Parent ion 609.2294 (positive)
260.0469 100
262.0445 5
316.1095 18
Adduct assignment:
[2M+Na]+
Neutral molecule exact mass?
293.1198
What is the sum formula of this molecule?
C14H19N3O2S
Which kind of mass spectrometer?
Bruker timsTOF Pro 2
Energy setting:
40 eV
CCS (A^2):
235.6
